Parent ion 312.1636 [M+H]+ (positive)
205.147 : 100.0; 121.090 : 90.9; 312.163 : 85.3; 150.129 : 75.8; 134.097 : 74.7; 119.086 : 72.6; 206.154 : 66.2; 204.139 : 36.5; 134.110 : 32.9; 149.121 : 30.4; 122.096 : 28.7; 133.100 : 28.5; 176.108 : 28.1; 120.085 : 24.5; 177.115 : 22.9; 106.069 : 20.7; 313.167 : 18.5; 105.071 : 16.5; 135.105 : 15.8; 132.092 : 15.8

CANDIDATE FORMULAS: C16H25NO3S (+2.6 ppm), C13H24ClF2N3O (-4.1 ppm), C13H23F2NO5 (+6.1 ppm), C15H28Cl2FN (-6.3 ppm), C11H23F2N5OS (-9.0 ppm); 23 CHNOPSFCl formulas within 10 ppm
FORMULA: C16H25NO3S
FRAGMENTS: 205.147 C13H19NO+; 150.129 C10H16N+; 121.090 C8H11N+
RDBE: 5
SMILES: CCN(C(=O)C(C)S(=O)(=O)C(C)C)c1cc(C)cc(C)c1
INSTRUMENT: Bruker timsTOF Pro 2
COLLISION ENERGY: stepped 20/40/60 eV
CCS: 169.1
